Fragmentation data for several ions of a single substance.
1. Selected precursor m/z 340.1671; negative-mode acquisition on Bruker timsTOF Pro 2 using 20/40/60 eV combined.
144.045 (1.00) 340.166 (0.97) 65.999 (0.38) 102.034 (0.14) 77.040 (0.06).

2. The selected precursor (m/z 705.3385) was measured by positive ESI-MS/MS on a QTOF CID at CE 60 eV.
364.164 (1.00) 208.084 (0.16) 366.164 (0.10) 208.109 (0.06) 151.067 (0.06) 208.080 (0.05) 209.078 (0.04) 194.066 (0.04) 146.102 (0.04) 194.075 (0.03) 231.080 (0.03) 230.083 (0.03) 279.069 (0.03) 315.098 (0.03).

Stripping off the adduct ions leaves 341.1744 from 340.1671 as [M-H]-, 341.1746 from 705.3385 as [2M+Na]+.
1. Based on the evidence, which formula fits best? C19H23N3O3
2. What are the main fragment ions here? from the [2M+Na]+ precursor, 364.164 C19H23N3NaO3+
3. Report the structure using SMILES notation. CC(C)CN1CC(C(=O)NCc2ncc(-c3ccccc3)o2)CC1=O
